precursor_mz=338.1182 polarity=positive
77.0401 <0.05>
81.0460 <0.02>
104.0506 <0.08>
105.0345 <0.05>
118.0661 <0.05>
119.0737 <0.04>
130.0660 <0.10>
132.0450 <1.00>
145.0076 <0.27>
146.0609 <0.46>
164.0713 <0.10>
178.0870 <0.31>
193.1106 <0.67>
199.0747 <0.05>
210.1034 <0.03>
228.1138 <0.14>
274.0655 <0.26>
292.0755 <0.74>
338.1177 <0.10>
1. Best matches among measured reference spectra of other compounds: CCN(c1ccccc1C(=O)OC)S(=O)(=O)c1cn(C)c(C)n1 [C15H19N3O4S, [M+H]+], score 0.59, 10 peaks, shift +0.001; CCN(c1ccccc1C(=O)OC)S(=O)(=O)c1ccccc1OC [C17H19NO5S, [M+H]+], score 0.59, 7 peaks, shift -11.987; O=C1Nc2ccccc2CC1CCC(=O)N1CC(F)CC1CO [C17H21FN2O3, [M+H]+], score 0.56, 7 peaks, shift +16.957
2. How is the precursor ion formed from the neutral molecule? [M+H]+
3. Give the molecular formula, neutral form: C15H19N3O4S
4. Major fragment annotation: 292.0755 C13H14N3O3S+, 274.0655 C13H12N3O2S+, 193.1106 C11H15NO2+, 178.0870 C10H12NO2+, 164.0713 C9H10NO2+, 146.0609 C9H8NO+, 145.0076 C4H5N2O2S+, 132.0450 C8H6NO+
5. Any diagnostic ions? 105.0345 = benzoyl, 77.0401 = phenyl
6. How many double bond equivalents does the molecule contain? 8
7. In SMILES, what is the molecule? CCOC(=O)c1ccccc1N(CC)S(=O)(=O)c1cn(C)cn1
8. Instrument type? Bruker timsTOF Pro 2
9. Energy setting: 20/40/60 eV combined
10. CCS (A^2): 175.2
